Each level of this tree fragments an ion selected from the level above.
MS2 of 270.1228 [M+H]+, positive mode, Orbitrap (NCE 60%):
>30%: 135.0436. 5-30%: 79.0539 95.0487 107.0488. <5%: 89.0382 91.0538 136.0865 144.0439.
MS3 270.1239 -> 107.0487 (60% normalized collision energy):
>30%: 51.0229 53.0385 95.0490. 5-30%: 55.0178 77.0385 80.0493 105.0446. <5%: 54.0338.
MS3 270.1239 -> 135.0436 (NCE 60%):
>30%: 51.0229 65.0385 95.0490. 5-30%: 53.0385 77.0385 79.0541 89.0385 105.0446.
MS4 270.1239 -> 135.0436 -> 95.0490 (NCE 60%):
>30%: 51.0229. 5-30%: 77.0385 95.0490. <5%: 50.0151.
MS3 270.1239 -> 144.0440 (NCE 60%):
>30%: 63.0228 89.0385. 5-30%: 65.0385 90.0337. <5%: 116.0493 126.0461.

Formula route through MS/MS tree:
C15H16N3O2+ -(C8H9N3O)-> C7H7O+
C15H16N3O2+ -(C7H9N3)-> C8H7O2+ -(C2O)-> C6H7O+
Which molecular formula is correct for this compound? C15H15N3O2. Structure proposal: O=C(O)c1cccc(CNc2ncnc3c2CCC3)c1.
